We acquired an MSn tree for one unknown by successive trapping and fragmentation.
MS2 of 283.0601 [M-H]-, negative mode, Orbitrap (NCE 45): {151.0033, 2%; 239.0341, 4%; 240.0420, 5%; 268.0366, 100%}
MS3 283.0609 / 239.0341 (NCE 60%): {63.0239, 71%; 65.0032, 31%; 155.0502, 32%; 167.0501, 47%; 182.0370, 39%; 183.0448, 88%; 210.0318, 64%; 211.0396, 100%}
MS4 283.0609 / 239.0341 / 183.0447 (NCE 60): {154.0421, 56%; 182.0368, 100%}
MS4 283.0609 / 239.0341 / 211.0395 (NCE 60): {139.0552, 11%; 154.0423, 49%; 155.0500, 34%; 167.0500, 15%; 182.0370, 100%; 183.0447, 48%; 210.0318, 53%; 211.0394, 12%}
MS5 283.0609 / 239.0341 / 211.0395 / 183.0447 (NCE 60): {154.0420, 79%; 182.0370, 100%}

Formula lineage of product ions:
C16H11O5-, minus C2H4O gives C14H7O4-, minus C2O2 gives C12H7O2-
C16H11O5-, minus C2H4O gives C14H7O4-, minus CO gives C13H7O3-, minus CO gives C12H7O2-
From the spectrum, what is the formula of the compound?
C16H12O5
Name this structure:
acacetin
Output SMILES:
COc1ccc(-c2cc(=O)c3c(O)cc(O)cc3o2)cc1
Documented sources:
Ginkgo biloba, Carthamus tinctorius, Volkameria inermis, Salvia yosgadensis and 105 more
